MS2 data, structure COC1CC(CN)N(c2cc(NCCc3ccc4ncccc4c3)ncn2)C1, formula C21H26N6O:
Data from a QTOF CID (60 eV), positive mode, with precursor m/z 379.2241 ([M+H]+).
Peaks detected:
135.0669[21.3%]; 149.0837[10.1%]; 154.0646[14.7%]; 155.0731[7.9%]; 156.0813[100.0%]; 191.1044[30.3%]; 219.1264[7.1%]; 290.1406[9.3%]
